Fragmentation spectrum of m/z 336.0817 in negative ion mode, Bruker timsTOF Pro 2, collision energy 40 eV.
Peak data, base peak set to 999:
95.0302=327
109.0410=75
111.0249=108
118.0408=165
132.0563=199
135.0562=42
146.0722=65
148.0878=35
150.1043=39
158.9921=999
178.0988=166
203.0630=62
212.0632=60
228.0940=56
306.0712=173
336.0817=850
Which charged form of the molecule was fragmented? [M-H]-
Neutral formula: C15H16FN3O3S
Structural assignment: O=S(=O)(Nc1cccnc1N1CCOCC1)c1cccc(F)c1
What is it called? 3-fluoro-N-[2-(morpholin-4-yl)pyridin-3-yl]benzene-1-sulfonamide
